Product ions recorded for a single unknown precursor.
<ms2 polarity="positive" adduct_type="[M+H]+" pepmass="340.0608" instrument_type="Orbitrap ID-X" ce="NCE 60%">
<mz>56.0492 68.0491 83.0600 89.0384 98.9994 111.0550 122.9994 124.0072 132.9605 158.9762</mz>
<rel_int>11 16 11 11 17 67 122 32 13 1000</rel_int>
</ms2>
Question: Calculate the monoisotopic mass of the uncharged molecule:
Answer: 339.0541
Question: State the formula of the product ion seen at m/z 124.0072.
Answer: C7H5Cl+
Question: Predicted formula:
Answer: C15H15Cl2N3O2
Question: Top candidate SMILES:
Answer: CCN(Cc1ccc(Cl)c(Cl)c1)C(=O)c1ccnc(OC)n1
